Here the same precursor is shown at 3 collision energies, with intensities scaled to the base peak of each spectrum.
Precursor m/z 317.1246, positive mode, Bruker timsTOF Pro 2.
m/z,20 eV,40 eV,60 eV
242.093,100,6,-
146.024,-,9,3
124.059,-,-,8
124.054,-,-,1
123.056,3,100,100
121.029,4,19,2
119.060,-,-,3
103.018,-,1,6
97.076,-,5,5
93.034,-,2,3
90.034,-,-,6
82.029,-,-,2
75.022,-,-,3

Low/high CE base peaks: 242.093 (C13H12N3O2+) / 123.056 (C6H7N2O+).
Precursor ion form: [M+H]+. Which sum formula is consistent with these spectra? C15H16N4O4. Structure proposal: c1cc(C(=O)NCC(=O)O)ccc1NC(=O)c1cc(C)nn1C. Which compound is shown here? 2-{[4-(1,3-dimethyl-1H-pyrazole-5-amido)phenyl]formamido}acetic acid.
